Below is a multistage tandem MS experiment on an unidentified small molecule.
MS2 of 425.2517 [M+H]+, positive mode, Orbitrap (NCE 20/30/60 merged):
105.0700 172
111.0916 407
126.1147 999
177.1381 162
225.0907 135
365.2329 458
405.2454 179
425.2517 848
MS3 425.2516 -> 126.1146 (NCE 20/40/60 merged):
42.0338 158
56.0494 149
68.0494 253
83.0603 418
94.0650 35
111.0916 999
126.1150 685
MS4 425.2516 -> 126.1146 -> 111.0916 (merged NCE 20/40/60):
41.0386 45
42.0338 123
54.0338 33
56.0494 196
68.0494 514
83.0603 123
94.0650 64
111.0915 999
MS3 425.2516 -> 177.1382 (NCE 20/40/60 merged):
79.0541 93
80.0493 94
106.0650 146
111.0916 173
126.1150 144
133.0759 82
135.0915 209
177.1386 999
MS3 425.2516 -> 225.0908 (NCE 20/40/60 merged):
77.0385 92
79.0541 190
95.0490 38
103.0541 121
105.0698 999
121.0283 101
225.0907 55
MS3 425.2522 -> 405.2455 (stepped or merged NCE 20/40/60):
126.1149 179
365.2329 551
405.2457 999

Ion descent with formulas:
C22H32F3N4O+ -(C15H18F3N2O)-> C7H14N2+ -(CH3)-> C6H11N2+
C22H32F3N4O+ -(C11H15F3N2O)-> C11H17N2+
C22H32F3N4O+ -(FH)-> C22H31F2N4O+
formula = C22H31F3N4O
smiles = CC(C)N1CCN(CC#CCOC2CCN(c3ccc(C(F)(F)F)nc3)CC2)CC1
